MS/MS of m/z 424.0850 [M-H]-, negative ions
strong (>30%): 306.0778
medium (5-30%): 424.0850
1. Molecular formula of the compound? C22H19NO6S
2. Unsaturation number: 14
3. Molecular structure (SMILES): COc1cccc(C2c3c(oc4ccccc4c3=O)C(=O)N2C2CCS(=O)(=O)C2)c1
4. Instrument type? Bruker timsTOF Pro 2
5. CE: 20 eV
6. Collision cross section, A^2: 201.8
